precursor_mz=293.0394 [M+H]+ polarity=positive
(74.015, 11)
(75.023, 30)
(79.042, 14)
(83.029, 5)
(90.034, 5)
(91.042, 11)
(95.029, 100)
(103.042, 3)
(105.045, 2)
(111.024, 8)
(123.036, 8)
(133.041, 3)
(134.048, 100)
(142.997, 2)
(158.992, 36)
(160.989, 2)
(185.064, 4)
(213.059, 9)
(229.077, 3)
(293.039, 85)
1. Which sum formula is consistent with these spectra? C13H9FN2O3S
2. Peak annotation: 158.992 C6H4FO2S+, 134.048 C7H6N2O+, 95.029 C6H4F+
3. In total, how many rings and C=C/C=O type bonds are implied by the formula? 10
4. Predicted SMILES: O=S(=O)(Nc1noc2ccccc12)c1ccccc1F
5. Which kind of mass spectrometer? Bruker timsTOF Pro 2
6. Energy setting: 20/40/60 eV combined
7. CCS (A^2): 156.4
